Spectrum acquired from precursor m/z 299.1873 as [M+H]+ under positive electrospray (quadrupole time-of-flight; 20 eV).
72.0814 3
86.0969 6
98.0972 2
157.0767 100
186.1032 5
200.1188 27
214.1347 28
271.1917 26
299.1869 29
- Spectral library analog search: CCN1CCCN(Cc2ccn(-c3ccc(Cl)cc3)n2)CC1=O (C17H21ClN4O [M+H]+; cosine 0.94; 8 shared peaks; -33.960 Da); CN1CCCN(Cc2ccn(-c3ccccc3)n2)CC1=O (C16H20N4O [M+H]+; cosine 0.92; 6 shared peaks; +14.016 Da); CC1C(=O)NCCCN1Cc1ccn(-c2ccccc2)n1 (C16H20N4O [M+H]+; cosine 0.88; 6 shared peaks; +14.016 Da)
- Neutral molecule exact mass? 298.1794
- State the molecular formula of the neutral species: C17H22N4O
- Which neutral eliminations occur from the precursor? CO (carbon monoxide) to 271.1917
- Structure, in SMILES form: CCN1CCCN(Cc2ccn(-c3ccccc3)n2)CC1=O
- State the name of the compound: 1-ethyl-4-[(1-phenyl-1H-pyrazol-3-yl)methyl]-1,4-diazepan-2-one
